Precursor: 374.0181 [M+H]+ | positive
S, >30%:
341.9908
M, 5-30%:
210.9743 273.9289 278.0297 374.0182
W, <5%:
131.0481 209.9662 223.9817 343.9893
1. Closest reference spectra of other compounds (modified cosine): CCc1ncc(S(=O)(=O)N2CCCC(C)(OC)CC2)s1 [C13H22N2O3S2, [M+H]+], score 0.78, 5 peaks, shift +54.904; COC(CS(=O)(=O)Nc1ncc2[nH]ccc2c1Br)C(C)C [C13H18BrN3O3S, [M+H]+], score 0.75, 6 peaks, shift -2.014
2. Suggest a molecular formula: C13H16BrN3O3S
3. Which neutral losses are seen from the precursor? CH4O (methanol) to 341.9908
4. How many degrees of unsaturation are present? 7
5. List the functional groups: methoxy; sulfonamide; pyridine; aryl bromide
6. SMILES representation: COC(CS(=O)(=O)Nc1ncc2[nH]ccc2c1Br)C1CC1
7. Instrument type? Bruker timsTOF Pro 2
8. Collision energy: 20 eV
